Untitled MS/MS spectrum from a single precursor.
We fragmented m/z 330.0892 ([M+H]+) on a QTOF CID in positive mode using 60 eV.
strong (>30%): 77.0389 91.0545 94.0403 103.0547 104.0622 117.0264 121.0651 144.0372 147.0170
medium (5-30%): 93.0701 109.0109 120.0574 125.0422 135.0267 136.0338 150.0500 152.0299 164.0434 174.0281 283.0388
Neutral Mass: 329.0810
Fragments: 147.0170 C5H2F3N2+, 103.0547 C8H7+, 91.0545 C7H7+
Diagnostic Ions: 91.0545 = benzyl/tropylium, 77.0389 = phenyl
Formula: C14H14F3N3OS
Smiles: CC(Nc1nccc(C(F)(F)F)n1)c1ccc(S(C)=O)cc1
